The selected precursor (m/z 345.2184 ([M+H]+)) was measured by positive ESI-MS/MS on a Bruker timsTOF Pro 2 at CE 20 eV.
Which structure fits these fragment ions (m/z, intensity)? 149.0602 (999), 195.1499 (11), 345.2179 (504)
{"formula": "C20H28N2O3", "groups": "amide, secondary amine, benzene ring, piperidine", "smiles": "CCC1CN(C(=O)C2CC2)CCC1NCc1cccc2c1OCCO2"}
